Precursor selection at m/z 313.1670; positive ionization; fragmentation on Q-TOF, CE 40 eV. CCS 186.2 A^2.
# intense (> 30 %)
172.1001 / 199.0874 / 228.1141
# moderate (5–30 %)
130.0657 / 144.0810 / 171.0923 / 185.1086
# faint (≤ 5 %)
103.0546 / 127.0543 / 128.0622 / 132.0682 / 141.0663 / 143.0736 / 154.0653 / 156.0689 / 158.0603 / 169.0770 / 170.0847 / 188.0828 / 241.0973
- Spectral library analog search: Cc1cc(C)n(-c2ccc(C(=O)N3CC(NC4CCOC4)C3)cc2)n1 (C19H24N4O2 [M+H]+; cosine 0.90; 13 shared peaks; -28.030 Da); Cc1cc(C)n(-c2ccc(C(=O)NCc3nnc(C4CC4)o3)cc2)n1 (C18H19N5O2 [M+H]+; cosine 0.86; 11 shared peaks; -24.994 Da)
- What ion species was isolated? [M+H]+
- Formula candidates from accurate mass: C17H20N4O2 (+3.5 ppm), C13H26ClFN2O3 (-6.0 ppm), C14H21F5N2 (-8.9 ppm); 31 CHNOPSFCl formulas within 10 ppm
- Formula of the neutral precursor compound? C17H20N4O2
- Which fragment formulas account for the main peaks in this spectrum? 228.1141 C13H14N3O+; 199.0874 C12H11N2O+; 172.1001 C11H12N2+
- Inferred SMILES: CNC(=O)C1CN(C(=O)c2ccc(-n3nc(C)cc3C)cc2)C1
